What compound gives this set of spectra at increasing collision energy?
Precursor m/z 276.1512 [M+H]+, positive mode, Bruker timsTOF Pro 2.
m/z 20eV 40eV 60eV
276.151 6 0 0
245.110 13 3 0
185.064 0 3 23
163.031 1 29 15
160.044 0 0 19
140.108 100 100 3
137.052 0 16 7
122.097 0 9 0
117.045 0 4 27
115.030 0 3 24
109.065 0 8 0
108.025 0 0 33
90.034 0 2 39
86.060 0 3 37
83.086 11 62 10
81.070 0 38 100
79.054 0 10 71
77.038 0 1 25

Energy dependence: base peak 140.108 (C8H14NO+) at low CE -> 81.070 (C6H9+) at high CE.
Fragments: 245.110 C14H14FN2O+; 185.064 C12H8FN+; 160.044 C9H5FN2+; 140.108 C8H14NO+; 137.052 C7H6FN2+; 108.025 C6H3FN+; 90.034 C6H4N+; 86.060 C4H8NO+
Formula: C15H18FN3O
Smiles: N(c1cccc(F)c1C#N)C1CCC(C(=O)NC)CC1
